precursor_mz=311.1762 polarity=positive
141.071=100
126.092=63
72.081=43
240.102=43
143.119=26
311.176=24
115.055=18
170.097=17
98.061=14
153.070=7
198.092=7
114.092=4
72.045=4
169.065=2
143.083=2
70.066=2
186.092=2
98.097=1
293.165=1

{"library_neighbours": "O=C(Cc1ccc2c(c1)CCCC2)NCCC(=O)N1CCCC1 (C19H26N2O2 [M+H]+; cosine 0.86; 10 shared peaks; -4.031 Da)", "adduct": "[M+H]+", "candidate_formulas": "C19H22N2O2 (+2.6 ppm), C14H28FO4P (-6.5 ppm), C12H27FN4S2 (+9.0 ppm); 25 CHNOPSFCl formulas within 10 ppm", "formula": "C19H22N2O2", "fragments": "240.102 C15H14NO2+, 170.097 C12H12N+, 153.070 C12H9+, 143.119 C7H15N2O+, 141.071 C11H9+, 126.092 C7H12NO+, 98.061 C5H8NO+, 72.081 C4H10N+", "neutral_losses": "C4H9N (pyrrolidine) to 240.102", "smiles": "O=C(Cc1ccc2ccccc2c1)NCCC(=O)N1CCCC1", "instrument": "Bruker timsTOF Pro 2", "collision_energy": "stepped 20/40/60 eV", "ccs": "182.0"}
